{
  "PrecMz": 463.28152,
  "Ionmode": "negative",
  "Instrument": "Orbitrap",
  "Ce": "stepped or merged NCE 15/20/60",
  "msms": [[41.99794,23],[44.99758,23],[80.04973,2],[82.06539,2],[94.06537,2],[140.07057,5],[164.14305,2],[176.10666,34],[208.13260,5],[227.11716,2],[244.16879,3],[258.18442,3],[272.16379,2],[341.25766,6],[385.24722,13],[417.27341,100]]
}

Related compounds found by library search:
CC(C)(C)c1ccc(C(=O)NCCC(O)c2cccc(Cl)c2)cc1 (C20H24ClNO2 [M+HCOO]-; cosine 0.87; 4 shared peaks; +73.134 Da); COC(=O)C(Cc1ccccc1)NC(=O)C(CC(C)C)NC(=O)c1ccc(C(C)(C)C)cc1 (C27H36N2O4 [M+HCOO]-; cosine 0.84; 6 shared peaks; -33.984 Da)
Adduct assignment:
[M+HCOO]-
Which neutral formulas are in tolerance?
C24H38N2O4 (+0.4 ppm), C22H40F2N2OS (+0.9 ppm), C19H38F4N2O3 (+3.5 ppm), C22H43O5P (-3.6 ppm), C23H43ClO4 (-4.0 ppm); 19 CHNOPSFCl formulas within 5 ppm
Give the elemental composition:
C24H38N2O4
Which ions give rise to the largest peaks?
44.99758 CHO2-; 41.99794 CNO-
Loss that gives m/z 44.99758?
C24H38N2O4
Are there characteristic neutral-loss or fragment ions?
41.99794 = cyanate
Proposed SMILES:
C(CC(C)C)(NC(=O)C(CC(C)C)NC(=O)c1ccc(C(C)(C)C)cc1)C(=O)OC
